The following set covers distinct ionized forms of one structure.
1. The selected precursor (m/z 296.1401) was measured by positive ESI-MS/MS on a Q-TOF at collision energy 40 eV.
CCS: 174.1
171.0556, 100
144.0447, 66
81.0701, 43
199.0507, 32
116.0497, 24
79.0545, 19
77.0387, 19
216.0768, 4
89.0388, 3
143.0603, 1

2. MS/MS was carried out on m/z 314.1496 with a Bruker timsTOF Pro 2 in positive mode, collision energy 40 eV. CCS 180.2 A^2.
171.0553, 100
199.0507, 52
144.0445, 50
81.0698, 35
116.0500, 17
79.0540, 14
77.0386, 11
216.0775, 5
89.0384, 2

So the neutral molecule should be 313.1434 from 296.1401 as [M+H-H2O]+, 313.1423 from 314.1496 as [M+H]+.
{"formula": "C17H19N3O3", "fragments": "from the [M+H-H2O]+ precursor, 199.0507 C11H7N2O2+, 171.0556 C10H7N2O+, 81.0701 C6H9+, 79.0545 C6H7+, 77.0387 C6H5+", "smiles": "c1ccccc1Oc1cnc(C(=O)NCC2(O)CCCC2)cn1"}
